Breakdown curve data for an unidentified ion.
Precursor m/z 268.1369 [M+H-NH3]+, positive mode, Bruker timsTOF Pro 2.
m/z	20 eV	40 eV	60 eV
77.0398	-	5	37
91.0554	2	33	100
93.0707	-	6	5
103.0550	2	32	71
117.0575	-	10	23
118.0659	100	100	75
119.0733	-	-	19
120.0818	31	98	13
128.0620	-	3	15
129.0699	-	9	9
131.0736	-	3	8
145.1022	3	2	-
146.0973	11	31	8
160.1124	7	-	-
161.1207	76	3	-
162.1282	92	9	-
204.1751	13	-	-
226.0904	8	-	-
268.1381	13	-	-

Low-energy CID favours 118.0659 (C8H8N+), whereas high-energy CID favours 91.0554 (C7H7+).
FRAGMENTS	162.1282 C11H16N+, 161.1207 C11H15N+, 146.0973 C10H12N+, 128.0620 C10H8+, 120.0818 C8H10N+, 118.0659 C8H8N+, 117.0575 C8H7N+, 103.0550 C8H7+
FORMULA	C14H24N2O2S
SMILES	CCCS(=O)(=O)NCC(N)c1ccc(C(C)C)cc1
